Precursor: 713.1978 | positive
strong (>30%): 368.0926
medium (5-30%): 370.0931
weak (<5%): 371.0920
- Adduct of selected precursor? [2M+Na]+
- Give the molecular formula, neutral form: C18H19NO4S
- Determine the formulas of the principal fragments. 368.0926 C18H19NNaO4S+
- Instrument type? Bruker timsTOF Pro 2
- Collision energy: 60 eV
- Collision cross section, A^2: 251.5
